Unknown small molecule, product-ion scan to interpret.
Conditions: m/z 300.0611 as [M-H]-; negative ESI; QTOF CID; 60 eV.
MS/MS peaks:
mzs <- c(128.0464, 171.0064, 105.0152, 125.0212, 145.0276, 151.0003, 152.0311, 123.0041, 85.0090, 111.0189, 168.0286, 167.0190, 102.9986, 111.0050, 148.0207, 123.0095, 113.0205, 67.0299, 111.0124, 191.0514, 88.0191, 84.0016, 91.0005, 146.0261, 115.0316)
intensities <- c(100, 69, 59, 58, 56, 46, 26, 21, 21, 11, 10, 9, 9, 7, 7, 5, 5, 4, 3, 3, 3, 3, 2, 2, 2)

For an [M-H]- ion, the uncharged species has mass 300.0611 + 1.0073 = 301.0684 Da.
Against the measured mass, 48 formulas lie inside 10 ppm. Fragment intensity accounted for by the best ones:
C13H14F2NO3P +1.5 ppm, 100%
C12H10F3N3O3 +3.2 ppm, 100%
C10H12F5N3S +3.9 ppm, 91%
C12H13F2N3O2S -4.2 ppm, 100%
C15H9F2N3O2 +7.0 ppm, 100%
The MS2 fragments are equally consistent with C12H10F3N3O3 and with C15H9F2N3O2; C12H10F3N3O3 is the formula (+3.2 ppm, RDBE 8).
Candidate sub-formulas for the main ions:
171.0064 C8H2F3O-, loss of C4H7N3O2
167.0190 C8H3F2NO-, loss of C4H6FN2O2
152.0311 C8H4F2N-, loss of C4H5FN2O3
151.0003 C8HF2O-, loss of C4H8FN3O2
145.0276 C7H4F3-, loss of C5H5N3O3
128.0464 C4H6N3O2-, loss of C8H3F3O
125.0212 C7H3F2-, loss of C5H6FN3O3
123.0041 C7HF2-, loss of C5H8FN3O3
111.0189 C4H3N2O2-, loss of C8H6F3NO
Matched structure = N-[1-(5-hydroxy-1,2,4-oxadiazol-3-yl)ethyl]-2-(2,4,5-trifluorophenyl)acetamide, C12H10F3N3O3, CC(NC(=O)Cc1cc(F)c(F)cc1F)c1noc(O)n1
